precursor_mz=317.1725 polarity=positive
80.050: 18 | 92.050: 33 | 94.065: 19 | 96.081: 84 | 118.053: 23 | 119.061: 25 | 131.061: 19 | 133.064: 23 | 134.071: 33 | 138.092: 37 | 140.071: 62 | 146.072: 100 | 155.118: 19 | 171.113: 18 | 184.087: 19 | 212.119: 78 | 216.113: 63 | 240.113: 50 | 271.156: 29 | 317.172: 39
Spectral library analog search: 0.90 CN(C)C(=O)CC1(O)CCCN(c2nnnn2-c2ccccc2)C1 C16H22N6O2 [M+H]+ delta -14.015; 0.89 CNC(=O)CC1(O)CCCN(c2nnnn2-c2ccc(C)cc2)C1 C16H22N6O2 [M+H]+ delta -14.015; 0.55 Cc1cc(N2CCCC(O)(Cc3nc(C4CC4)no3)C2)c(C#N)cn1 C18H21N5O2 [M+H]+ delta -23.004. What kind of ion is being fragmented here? [M+H]+. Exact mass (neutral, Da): 316.1648. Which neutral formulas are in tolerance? C15H20N6O2 (+1.4 ppm), C10H21ClN10 (+4.1 ppm), C11H26ClFN4O3 (-8.0 ppm); 31 CHNOPSFCl formulas within 10 ppm. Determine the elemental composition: C15H20N6O2. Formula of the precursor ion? C15H21N6O2+. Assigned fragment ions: 140.071 C7H10NO2+, 138.092 C8H12NO+, 96.081 C6H10N+, 94.065 C6H8N+, 92.050 C6H6N+. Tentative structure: CNC(=O)CC1(O)CCCN(c2nnnn2-c2ccccc2)C1. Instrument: Bruker timsTOF Pro 2. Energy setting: 20/40/60 eV combined. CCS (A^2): 171.2.
